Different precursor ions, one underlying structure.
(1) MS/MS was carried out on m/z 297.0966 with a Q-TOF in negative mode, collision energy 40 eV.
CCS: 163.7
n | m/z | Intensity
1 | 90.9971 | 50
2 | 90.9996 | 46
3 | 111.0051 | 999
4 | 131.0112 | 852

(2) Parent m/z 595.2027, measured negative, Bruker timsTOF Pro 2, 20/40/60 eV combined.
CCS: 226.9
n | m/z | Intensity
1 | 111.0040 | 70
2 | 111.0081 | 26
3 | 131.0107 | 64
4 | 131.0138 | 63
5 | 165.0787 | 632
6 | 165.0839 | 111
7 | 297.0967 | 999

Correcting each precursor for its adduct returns 298.1039 from 297.0966 as [M-H]-; 298.1050 from 595.2027 as [2M-H]-.
FORMULA	C13H13F3N4O
FRAGMENTS	from the [2M-H]- precursor, 297.0967 C13H12F3N4O-; 165.0787 C7H9N4O-; 131.0107 C6H2F3-; 111.0040 C6HF2-
SMILES	Cc1nc(CCCNC(=O)c2c(F)cc(F)cc2F)n[nH]1
